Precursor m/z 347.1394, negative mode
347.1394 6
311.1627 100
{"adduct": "[M+Cl]-", "candidate_formulas": "C16H20N6O (+0.4 ppm), C14H29ClO5 (-1.1 ppm), C21H22F2 (+3.3 ppm), C14H30FO2PS (+3.8 ppm), C11H20F4N6 (+4.6 ppm); 16 CHNOPSFCl formulas within 5 ppm", "formula": "C16H20N6O", "fragments": "311.1627 C16H19N6O-", "neutral_losses": "ClH (hydrogen chloride) to 311.1627", "smiles": "Cc1c(-c2cc(C(=O)NCCn3cccc3)[nH]n2)c(C)nn1C", "instrument": "Orbitrap ID-X", "collision_energy": "15% (normalized)"}
